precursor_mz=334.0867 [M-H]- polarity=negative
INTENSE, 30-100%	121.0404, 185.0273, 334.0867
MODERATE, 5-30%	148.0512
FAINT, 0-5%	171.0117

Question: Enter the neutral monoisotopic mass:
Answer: 335.0940
Question: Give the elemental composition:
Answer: C15H17N3O4S
Question: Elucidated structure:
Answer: COc1ccc(C)cc1S(=O)(=O)N1CCc2nc[nH]c(=O)c2C1
Question: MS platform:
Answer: Orbitrap ID-X
Question: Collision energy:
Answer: NCE 20%
